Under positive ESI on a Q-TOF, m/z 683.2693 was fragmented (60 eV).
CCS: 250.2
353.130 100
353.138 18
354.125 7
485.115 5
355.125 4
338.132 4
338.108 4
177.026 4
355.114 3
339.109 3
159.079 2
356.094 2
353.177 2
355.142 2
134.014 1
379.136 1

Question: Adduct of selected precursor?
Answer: [2M+Na]+
Question: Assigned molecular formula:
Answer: C18H22N2O2S
Question: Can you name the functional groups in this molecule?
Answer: amide, methoxy, aniline nitrogen, benzene ring, pyrrolidine, thiophene
Question: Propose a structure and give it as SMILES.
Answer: c1(C)ccc(C(=O)NCC2CCN(c3ccccc3OC)C2)s1
Question: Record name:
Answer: N-{[1-(2-methoxyphenyl)pyrrolidin-3-yl]methyl}-5-methylthiophene-2-carboxamide
